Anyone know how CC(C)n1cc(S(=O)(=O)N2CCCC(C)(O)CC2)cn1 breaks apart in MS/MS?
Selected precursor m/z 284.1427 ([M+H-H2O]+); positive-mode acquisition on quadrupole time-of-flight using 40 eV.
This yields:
big peaks [above 30% of base peak] at m/z 130.9915.
mid-size peaks [5-30%] at m/z 83.0247, 173.0386.
small peaks [below 5%] at m/z 82.0662, 83.0740.
